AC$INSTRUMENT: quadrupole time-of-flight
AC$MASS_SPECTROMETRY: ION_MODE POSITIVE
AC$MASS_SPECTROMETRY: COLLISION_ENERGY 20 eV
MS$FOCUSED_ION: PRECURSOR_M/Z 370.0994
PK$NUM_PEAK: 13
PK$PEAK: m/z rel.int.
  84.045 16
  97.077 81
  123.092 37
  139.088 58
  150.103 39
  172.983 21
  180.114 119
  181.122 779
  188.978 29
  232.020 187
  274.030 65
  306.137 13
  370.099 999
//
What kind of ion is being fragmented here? [M+H]+. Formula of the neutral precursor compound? C16H20ClN3O3S. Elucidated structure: CCn1cc(C2CN(S(=O)(=O)c3cccc(C)c3Cl)CCO2)cn1. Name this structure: 4-(2-chloro-3-methylbenzenesulfonyl)-2-(1-ethyl-1H-pyrazol-4-yl)morpholine.
